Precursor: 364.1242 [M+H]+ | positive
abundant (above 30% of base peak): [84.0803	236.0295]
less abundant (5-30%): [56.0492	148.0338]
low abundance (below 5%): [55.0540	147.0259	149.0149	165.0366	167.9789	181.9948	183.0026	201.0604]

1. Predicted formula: C18H22ClN3OS
2. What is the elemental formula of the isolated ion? C18H23ClN3OS+
3. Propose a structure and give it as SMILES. Cc1sc(C(C)NC(=O)C2CCCCN2)nc1-c1ccc(Cl)cc1
4. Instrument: Orbitrap ID-X
5. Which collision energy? 60% (normalized)
